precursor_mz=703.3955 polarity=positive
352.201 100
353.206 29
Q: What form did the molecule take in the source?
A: [2M+H]+
Q: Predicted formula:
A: C21H25N3O2
Q: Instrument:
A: Bruker timsTOF Pro 2
Q: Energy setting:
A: 20 eV
Q: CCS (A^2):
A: 269.3
